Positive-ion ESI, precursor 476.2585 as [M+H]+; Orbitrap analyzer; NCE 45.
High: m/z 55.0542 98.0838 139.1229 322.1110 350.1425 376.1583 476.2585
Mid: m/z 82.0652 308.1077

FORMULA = C26H30FN7O
NAME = ALK2-IN-4
SMILES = C1CN(C)CCN1C1CCN(c2cnc3c(-c4ccnc5cc(F)c(OC)cc45)cnn3c2)CC1
